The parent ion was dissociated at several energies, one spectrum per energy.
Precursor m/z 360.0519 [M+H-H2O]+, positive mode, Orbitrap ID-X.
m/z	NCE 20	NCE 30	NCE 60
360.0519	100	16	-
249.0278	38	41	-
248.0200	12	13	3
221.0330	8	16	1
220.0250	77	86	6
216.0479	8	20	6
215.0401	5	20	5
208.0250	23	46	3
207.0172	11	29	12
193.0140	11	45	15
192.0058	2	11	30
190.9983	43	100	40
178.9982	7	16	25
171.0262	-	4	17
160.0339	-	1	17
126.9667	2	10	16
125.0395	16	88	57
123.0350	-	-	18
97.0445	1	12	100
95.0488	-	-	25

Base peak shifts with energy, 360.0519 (C18H15FNO2S2+) first, then 97.0445 (C6H6F+) at the top of the ramp.
Interpreted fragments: 249.0278 C12H11NOS2+; 248.0200 C12H10NOS2+; 221.0330 C11H11NS2+; 220.0250 C11H10NS2+; 208.0250 C10H10NS2+; 207.0172 C10H9NS2+; 193.0140 C10H9S2+; 192.0058 C10H8S2+. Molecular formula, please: C18H16FNO3S2. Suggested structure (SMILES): O=C(COc1ccccc1F)NCC(O)c1ccc(-c2cccs2)s1.
